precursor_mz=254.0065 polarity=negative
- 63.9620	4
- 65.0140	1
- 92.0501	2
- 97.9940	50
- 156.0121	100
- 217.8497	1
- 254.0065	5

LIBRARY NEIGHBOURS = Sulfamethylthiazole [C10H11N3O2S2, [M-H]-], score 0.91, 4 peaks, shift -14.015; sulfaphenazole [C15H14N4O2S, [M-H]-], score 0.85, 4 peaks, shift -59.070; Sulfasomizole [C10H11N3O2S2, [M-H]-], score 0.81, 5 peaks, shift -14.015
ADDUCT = [M-H]-
NEUTRAL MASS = 255.0136
CANDIDATE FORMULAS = C9H9N3O2S2 (+0.6 ppm), C8H9Cl2F2N3 (-1.5 ppm), C5H5F3N5O2P (+1.9 ppm), C8H11ClFNO3S (+2.2 ppm), C7H10ClNO7 (-3.1 ppm); 14 CHNOPSFCl formulas within 5 ppm
FORMULA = C9H9N3O2S2
RDBE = 7
CLASS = Benzenesulfonamides
GROUPS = aniline nitrogen; sulfonamide; benzene ring; thiazole
SMILES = Nc1ccc(S(=O)(=O)Nc2nccs2)cc1
NAME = sulfathiazole
INSTRUMENT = Orbitrap ID-X
COLLISION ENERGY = NCE 30
